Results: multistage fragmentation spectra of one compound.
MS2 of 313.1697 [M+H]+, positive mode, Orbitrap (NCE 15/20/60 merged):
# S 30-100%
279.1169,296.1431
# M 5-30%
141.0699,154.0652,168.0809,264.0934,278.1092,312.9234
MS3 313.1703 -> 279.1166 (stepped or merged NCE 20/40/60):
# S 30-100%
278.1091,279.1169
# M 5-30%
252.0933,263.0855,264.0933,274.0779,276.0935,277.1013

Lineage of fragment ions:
C22H21N2+ -(H6N2)-> C22H15+
Give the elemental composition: C22H20N2. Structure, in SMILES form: NC(c1cccc2ccccc12)C(N)c1cccc2ccccc12.
